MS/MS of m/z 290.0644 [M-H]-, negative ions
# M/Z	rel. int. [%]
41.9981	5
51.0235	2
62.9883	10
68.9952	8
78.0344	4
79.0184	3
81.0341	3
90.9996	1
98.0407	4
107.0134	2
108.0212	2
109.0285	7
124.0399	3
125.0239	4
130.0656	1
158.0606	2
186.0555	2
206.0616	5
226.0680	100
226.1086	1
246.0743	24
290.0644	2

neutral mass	291.0718
candidate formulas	C9H17Cl2F2N3O (0.0 ppm), C18H13NOS (-0.4 ppm), C12H12F3NO4 (-0.6 ppm), C7H13ClF3N5O2 (+2.4 ppm), C15H14FNO2S (-4.3 ppm); 23 CHNOPSFCl formulas within 5 ppm
formula	C12H12F3NO4
fragments	246.0743 C11H11F3NO2-, 226.0680 C11H10F2NO2-, 68.9952 CF3-
smiles	Cc1ccc(C(=O)N2CCC(C(=O)O)(C(F)(F)F)C2)o1
instrument	Orbitrap ID-X
collision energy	NCE 15/20/60 merged
